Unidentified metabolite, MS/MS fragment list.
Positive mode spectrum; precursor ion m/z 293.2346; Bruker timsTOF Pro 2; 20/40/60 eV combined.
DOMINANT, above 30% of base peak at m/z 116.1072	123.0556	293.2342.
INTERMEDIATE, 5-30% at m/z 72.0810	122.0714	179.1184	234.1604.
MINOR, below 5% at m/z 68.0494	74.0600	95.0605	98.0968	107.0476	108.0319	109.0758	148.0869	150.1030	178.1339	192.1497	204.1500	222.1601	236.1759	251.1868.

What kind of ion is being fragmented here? [M+H]+. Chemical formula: C16H28N4O. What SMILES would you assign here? CCc1c(C(=O)NC2CN(C(C)C)C2)cnn1CC(C)C.
